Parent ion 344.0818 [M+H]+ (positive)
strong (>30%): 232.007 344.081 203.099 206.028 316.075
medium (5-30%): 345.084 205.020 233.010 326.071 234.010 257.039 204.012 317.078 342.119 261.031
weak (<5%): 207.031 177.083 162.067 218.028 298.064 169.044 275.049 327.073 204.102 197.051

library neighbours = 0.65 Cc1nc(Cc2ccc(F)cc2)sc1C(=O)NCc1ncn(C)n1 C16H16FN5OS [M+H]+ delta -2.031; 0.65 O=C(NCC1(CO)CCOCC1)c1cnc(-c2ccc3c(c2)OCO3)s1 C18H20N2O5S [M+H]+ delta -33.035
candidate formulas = C13H7F2N9O (+1.1 ppm), C15H13N5O3S (+1.8 ppm), C12H12ClF2N7O (-4.3 ppm), C8H13F3N7O3P (-7.1 ppm); 94 CHNOPSFCl formulas within 10 ppm
formula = C15H13N5O3S
fragments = 326.071 C15H12N5O2S+; 232.007 C11H6NO3S+; 206.028 C10H8NO2S+
smiles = Cc1c(NC(=O)c2cnc(-c3ccc4c(c3)OCO4)s2)nnn1C
instrument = Bruker timsTOF Pro 2
collision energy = 20 eV
ccs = 181.6
